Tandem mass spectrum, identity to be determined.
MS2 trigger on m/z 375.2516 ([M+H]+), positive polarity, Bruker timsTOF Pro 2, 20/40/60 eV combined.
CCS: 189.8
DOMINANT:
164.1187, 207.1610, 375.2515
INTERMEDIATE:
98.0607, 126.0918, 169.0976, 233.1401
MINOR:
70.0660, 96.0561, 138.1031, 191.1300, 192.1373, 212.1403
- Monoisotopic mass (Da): 374.2430
- Precursor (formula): C19H31N6O2+
- Peak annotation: 207.1610 C11H19N4+; 164.1187 C9H14N3+; 126.0918 C7H12NO+
- Proposed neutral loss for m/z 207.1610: C8H12N2O2
- Empirical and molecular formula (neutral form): C19H30N6O2
- Key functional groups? lactam; urea
- Structure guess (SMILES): CC1c2nnc(C3CCCC3)n2CCN1C(=O)NCCCN1CCCC1=O
